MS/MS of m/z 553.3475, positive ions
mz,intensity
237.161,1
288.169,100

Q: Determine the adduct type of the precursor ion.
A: [2M+Na]+
Q: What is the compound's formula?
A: C14H23N3O2
Q: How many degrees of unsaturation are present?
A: 5
Q: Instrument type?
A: Bruker timsTOF Pro 2
Q: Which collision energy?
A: 40 eV
Q: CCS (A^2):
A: 240.8
